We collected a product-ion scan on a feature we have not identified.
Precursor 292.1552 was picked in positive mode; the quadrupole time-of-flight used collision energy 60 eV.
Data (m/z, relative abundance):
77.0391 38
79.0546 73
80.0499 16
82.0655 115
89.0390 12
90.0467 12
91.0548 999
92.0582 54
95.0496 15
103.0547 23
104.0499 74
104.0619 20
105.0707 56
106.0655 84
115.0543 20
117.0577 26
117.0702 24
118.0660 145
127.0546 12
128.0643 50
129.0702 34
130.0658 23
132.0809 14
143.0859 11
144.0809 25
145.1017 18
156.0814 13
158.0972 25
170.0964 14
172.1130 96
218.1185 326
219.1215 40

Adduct [M+H]+ -> M = 292.1552 - 1.0073 = 291.1479 Da
There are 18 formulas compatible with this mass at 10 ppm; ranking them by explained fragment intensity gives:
C16H21NO4 +3.0 ppm, 94%
C9H18FN7O3 +8.3 ppm, 87%
C14H18FN5O -5.5 ppm, 83%
C17H22FNS +7.6 ppm, 82%
C17H17N5 -1.6 ppm, 81%
Result: C16H21NO4 explains the most MS/MS signal at +3.0 ppm, RDBE 7.
The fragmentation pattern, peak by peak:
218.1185 C13H16NO2+, loss of C3H6O2
172.1130 C12H14N+, loss of C4H8O4
118.0660 C8H8N+, loss of C8H14O4
106.0655 C7H8N+, loss of C9H14O4
105.0707 C8H9+, loss of C8H13NO4
104.0499 C7H6N+, loss of C9H16O4
91.0548 C7H7+, loss of C9H15NO4; benzyl/tropylium
82.0655 C5H8N+, loss of C11H14O4
79.0546 C6H7+, loss of C10H15NO4
Cleaved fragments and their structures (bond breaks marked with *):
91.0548 *C(*)c1ccccc1
82.0655 *C1CCN(*)CC1
79.0546 *c1ccccc1
Everything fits 1-(2-ethoxy-2-phenylacetyl)piperidine-4-carboxylic acid, C16H21NO4, SMILES CCOC(C(=O)N1CCC(C(=O)O)CC1)c1ccccc1.
